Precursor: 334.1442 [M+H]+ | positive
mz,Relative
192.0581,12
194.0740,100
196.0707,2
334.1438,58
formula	C16H20ClN5O
fragments	194.0740 C11H13ClN+, 192.0581 C11H11ClN+
groups	amide; aniline nitrogen; benzene ring; piperidine; aryl chloride
smiles	CCn1cc(C(=O)NC2CCN(c3ccc(Cl)cc3)CC2)nn1
instrument	Bruker timsTOF Pro 2
collision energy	20 eV
